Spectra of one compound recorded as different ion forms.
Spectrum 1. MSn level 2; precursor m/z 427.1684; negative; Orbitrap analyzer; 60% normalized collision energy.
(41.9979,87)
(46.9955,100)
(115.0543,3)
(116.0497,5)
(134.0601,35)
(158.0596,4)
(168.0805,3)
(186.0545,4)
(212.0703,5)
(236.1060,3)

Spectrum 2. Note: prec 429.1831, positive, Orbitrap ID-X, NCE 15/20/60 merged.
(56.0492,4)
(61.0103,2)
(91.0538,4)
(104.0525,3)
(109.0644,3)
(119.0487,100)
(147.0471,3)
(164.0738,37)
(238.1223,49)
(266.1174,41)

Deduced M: 428.1757 from 427.1684 as [M-H]-; 428.1758 from 429.1831 as [M+H]+.
formula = C23H28N2O4S
fragments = from the [M-H]- precursor, 212.0703 C13H10NO2-; 134.0601 C8H8NO-; 116.0497 C8H6N-; 46.9955 CH3S-; 41.9979 CNO-
smiles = COC(=O)C(CCSC)NC(=O)C(Cc1ccccc1)NC(=O)c1ccc(C)cc1
